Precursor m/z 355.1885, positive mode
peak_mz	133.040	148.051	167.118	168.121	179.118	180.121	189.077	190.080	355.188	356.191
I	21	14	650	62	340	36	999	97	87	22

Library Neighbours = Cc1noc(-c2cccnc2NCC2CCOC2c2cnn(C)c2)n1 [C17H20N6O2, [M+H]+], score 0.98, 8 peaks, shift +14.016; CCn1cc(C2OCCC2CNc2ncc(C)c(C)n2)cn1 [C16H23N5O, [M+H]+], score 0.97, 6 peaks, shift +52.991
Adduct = [M+H]+
Formula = C18H22N6O2
Precursor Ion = C18H23N6O2+
Fragments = 189.077 C9H9N4O+; 179.118 C10H15N2O+; 167.118 C9H15N2O+
Smiles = CCn1cc(C2OCCC2CNc2ncccc2-c2nc(C)no2)cn1
Instrument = Bruker timsTOF Pro 2
Collision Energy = 20 eV
Ccs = 188.2
